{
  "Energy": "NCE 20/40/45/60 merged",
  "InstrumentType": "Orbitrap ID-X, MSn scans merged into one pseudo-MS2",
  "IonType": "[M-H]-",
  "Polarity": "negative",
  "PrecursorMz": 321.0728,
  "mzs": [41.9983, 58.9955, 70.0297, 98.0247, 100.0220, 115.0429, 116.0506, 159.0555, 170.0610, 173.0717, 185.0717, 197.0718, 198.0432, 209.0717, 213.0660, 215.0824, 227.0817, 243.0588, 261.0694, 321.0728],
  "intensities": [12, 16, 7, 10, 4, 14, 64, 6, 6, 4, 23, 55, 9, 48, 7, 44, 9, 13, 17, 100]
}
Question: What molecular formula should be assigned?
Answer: C15H18N2O2S2
Question: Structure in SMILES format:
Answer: O=C(NCC1(O)CSCCSC1)c1cc2ccccc2[nH]1
